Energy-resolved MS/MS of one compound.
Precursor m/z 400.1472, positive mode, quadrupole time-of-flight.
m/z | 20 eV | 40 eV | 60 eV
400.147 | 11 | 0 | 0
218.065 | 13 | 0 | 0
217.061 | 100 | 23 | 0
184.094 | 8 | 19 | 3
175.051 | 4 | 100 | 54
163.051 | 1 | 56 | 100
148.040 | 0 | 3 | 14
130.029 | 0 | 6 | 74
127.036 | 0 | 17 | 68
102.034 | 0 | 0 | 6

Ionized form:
[M+H]+
Which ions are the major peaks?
217.061 C11H9N2O3+; 184.094 C10H12F2N+; 127.036 C7H5F2+
Formula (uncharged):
C21H19F2N3O3
Structure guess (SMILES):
O=C(CCn1[nH]c(=O)c2ccccc2c1=O)N(Cc1c(F)cccc1F)C1CC1
